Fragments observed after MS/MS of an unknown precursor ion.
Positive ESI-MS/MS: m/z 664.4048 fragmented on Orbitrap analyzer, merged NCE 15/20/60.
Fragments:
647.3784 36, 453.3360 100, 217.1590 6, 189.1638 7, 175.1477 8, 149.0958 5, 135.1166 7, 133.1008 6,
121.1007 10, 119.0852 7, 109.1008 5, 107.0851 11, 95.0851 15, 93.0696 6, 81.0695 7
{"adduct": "[M+NH4]+", "neutral_mass": "646.3717", "precursor_ion": "C36H58NO10+", "fragments": "647.3784 C36H55O10+; 453.3360 C30H45O3+; 189.1638 C14H21+; 175.1477 C13H19+; 121.1007 C9H13+; 107.0851 C8H11+; 95.0851 C7H11+; 81.0695 C6H9+", "neutral_losses": "H3N (ammonia from the adduct) to 647.3784", "formula": "C36H54O10", "rdbe": "10", "class": "Lipids and lipid-like molecules / Prenol lipids", "np_class": "Terpenoids > Triterpenoids > Oleanane triterpenoids", "groups": "carboxylic acid, ketone, alcohol, glycoside", "smiles": "C1=C2C3CC(C)(C(=O)O)CCC3(C)CCC2(C)C2(C)CCC3C(C)(C)C(OC4OC(C(=O)O)C(O)C(O)C4O)CCC3(C)C2C1=O", "name": "Monoglucuronylglycyrrhetinic acid"}
